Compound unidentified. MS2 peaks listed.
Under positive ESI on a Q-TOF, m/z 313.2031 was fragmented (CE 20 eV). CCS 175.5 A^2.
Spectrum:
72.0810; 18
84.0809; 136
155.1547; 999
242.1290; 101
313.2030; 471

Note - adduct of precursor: [M+H]+. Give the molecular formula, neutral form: C18H24N4O. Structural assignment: N#Cc1cccc(CNC(=O)N2CCCC2CN2CCCC2)c1.
